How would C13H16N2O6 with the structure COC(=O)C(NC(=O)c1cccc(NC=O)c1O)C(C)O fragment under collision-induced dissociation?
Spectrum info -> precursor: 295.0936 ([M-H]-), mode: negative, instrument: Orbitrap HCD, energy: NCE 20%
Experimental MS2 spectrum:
251.066 Th, 100 [C11H11N2O5-]
147.057 Th, 68 [C8H7N2O-]
219.041 Th, 41 [C10H7N2O4-]
223.072 Th, 31 [C10H11N2O4-]
119.062 Th, 11 [C7H7N2-]
295.092 Th, 11 [C13H15N2O6-]
175.051 Th, 9 [C9H7N2O2-]
277.082 Th, 5 [C13H13N2O5-]
117.046 Th, 4 [C7H5N2-]
191.046 Th, 4 [C9H7N2O3-]
